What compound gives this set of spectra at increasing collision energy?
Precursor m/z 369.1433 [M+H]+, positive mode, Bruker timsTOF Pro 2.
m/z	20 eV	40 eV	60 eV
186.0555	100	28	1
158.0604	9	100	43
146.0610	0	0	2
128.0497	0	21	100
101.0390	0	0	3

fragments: 158.0604 C10H8NO+; 128.0497 C9H6N+
formula: C18H19F3N2O3
smiles: O=C(Cn1ccc2ccccc2c1=O)N1CCCC(O)(C(F)(F)F)CC1
